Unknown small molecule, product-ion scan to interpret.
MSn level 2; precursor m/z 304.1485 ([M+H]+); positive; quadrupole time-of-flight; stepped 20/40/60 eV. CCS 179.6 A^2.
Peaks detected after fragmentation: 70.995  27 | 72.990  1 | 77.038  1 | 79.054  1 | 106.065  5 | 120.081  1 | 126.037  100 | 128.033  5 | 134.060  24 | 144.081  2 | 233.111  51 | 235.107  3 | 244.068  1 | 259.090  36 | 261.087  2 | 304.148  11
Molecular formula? C16H21N3OS
Structure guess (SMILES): CCNC(=O)c1ccc(NCc2csc(CC)n2)c(C)c1
What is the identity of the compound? N-ethyl-4-{[(2-ethyl-1,3-thiazol-4-yl)methyl]amino}-3-methylbenzamide
